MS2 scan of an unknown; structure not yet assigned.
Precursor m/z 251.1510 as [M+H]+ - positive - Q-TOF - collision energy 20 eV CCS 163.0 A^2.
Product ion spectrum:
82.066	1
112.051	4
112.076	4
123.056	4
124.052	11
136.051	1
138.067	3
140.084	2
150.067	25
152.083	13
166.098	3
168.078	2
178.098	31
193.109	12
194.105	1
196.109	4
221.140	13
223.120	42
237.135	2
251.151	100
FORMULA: C12H18N4O2
SMILES: CCOc1cc(N2CC(NC3COC3)C2)ncn1
